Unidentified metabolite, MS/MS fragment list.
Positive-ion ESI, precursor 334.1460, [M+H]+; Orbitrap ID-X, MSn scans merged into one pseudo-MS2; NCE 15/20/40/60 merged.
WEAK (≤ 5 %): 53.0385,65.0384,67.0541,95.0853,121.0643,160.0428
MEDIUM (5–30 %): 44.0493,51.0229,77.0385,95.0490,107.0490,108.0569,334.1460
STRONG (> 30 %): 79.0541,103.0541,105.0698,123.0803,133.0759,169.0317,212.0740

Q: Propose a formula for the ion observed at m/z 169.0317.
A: C8H9O2S+
Q: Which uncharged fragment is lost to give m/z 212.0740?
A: C8H10O
Q: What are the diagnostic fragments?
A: 77.0385 = phenyl
Q: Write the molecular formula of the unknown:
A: C18H23NO3S
Q: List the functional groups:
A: sulfonamide, benzene ring
Q: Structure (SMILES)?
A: Cc1cc(C)cc(OCCNS(=O)(=O)c2ccc(C)c(C)c2)c1
